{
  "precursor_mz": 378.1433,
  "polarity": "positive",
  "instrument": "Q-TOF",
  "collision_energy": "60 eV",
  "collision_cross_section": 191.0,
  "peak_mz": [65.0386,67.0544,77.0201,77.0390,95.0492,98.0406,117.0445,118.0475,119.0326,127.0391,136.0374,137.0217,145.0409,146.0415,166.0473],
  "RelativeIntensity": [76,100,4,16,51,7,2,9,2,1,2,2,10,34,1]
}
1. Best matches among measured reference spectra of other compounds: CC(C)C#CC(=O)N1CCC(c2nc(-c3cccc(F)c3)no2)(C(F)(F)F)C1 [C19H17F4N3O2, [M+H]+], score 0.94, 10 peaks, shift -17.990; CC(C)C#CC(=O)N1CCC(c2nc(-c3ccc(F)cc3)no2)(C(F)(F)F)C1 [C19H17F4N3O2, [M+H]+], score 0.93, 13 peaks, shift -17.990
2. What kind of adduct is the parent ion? [M+H]+
3. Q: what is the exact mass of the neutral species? 377.1351
4. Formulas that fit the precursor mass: C12H18F3N9S (+0.6 ppm), C19H18F3N3O2 (+2.4 ppm), C25H16FN3 (+8.5 ppm); 103 CHNOPSFCl formulas within 10 ppm
5. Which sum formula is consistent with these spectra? C19H18F3N3O2
6. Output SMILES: CC(C)C#CC(=O)N1CCC(c2nc(-c3ccccc3)no2)(C(F)(F)F)C1
